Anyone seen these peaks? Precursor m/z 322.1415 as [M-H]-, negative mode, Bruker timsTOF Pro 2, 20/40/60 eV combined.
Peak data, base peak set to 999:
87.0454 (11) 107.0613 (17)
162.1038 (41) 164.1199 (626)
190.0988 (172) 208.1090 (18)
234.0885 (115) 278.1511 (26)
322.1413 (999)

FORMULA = C15H21N3O5
SMILES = Cc1nc(C2CCCN(C(=O)OC3CCOC3)C2)[nH]c1C(=O)O
